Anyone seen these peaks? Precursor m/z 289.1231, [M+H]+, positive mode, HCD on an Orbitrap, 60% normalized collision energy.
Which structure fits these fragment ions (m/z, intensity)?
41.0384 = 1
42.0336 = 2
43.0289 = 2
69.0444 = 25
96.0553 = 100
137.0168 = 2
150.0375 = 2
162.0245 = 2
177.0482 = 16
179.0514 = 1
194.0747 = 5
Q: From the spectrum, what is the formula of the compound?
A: C13H16N6S
Q: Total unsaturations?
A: 9
Q: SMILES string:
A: CCc1cc2c(NCc3cnn(C)n3)nc(C)nc2s1
